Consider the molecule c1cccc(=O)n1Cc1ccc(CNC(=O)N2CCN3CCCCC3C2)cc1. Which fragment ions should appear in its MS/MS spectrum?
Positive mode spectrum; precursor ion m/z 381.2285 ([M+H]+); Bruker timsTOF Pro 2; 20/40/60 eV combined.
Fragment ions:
"m/z","Intensität"
"141.1393","1000"
"139.1233","82"
"98.0970","55"
"381.2292","31"
